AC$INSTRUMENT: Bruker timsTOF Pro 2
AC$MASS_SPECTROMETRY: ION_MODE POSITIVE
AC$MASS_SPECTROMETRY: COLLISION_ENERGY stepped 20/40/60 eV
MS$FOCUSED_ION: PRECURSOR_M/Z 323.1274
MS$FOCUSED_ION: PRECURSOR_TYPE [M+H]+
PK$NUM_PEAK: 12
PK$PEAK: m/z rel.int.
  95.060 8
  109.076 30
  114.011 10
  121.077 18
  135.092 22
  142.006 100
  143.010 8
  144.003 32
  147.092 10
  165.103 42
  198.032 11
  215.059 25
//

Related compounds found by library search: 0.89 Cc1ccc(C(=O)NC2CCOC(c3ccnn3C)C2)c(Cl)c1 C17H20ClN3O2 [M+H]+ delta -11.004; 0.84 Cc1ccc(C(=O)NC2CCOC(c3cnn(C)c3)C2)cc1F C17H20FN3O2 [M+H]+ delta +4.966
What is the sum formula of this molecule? C15H19ClN4O2
SMILES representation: Cn1cc(C2CC(NC(=O)c3cc(Cl)cn3C)CCO2)cn1
